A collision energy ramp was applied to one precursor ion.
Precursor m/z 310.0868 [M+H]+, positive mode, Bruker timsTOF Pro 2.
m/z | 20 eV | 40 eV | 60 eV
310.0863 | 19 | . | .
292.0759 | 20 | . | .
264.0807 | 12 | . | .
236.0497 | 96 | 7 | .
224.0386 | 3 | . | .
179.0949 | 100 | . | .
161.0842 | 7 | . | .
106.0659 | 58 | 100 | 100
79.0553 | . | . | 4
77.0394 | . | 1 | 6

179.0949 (C10H13NO2+) dominates at low energy and 106.0659 (C7H8N+) at high energy.
Q: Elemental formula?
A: C13H15N3O4S
Q: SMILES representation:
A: CC(Cc1ccc(NS(=O)(=O)c2c[nH]cn2)cc1)C(=O)O
